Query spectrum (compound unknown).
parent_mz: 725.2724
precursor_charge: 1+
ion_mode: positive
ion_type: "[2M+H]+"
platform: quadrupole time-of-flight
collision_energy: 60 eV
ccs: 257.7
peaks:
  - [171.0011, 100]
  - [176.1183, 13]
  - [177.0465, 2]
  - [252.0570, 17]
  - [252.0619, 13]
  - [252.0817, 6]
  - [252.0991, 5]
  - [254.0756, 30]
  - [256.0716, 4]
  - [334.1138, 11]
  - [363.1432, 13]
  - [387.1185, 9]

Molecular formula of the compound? C18H20ClFN4O. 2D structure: Cc1ccc(C(=O)N2CCC(n3ncc4c3CNC4)CC2)c(F)c1Cl.
